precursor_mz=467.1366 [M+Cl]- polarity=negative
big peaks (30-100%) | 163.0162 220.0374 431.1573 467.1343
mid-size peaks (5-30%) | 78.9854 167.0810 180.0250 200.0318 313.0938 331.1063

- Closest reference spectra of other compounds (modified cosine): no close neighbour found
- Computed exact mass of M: 432.1672
- Empirical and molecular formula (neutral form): C20H24F4N2O4
- Please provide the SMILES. CC(C)(C)OC(=O)N1CCC(C(=O)NCC(=O)c2ccc(F)c(C(F)(F)F)c2)CC1
- Which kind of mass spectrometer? Orbitrap ID-X
- Energy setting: stepped or merged NCE 15/20/60
